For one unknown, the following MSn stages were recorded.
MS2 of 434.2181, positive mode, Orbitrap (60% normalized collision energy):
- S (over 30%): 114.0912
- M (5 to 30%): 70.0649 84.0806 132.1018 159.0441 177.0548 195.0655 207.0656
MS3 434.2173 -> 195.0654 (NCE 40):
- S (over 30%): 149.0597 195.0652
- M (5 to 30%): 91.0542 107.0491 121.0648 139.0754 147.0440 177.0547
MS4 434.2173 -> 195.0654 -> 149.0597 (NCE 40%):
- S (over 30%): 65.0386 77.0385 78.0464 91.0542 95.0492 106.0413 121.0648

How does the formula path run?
C23H32NO7+ -(C13H21NO3)-> C10H11O4+ -(CH2O2)-> C9H9O2+
{"adduct": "[M+H]+", "formula": "C23H31NO7", "class": "Isocoumarans / Isobenzofuranones", "smiles": "COc1c(C)c2c(c(O)c1CC=C(C)CCC(=O)OCCN1CCOCC1)C(=O)OC2", "name": "mycophenolate mofetil"}
